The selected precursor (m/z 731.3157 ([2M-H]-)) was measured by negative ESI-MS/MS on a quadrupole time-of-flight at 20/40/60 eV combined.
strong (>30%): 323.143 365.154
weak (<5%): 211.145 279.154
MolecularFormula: C18H26N2O4S. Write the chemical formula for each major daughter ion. 365.154 C18H25N2O4S-, 323.143 C16H23N2O3S-, 279.154 C15H23N2OS-. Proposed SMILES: CC(=O)N(CC(=O)O)C1CCCN(C(=O)CCCc2cccs2)CC1.
